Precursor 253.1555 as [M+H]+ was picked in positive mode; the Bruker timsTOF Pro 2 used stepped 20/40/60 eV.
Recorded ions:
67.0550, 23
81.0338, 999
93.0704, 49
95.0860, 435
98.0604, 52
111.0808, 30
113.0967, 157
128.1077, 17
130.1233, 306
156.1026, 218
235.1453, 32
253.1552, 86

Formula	C13H20N2O3
Smiles	CC1CC(CNC(=O)NCc2ccco2)CCO1
